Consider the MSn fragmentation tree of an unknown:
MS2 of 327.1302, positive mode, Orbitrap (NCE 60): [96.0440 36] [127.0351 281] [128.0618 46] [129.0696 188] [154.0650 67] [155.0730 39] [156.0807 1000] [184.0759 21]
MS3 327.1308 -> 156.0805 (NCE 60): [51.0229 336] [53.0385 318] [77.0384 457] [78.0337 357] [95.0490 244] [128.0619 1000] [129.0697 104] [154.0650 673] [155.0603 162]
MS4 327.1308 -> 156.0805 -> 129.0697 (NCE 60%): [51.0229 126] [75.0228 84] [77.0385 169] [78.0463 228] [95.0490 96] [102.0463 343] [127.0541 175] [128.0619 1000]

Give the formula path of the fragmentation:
C19H17F2N2O+ -(C8H7F2NO)-> C11H10N+ -(CHN)-> C10H9+
Q: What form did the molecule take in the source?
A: [M+H]+
Q: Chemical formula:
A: C19H16F2N2O
Q: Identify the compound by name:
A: N-[(2,5-DIFLUOROPHENYL)METHYL]-2-(1-PHENYL-1H-PYRROL-2-YL)ACETAMIDE
Q: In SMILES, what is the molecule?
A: O=C(Cc1cccn1-c1ccccc1)NCc1cc(F)ccc1F
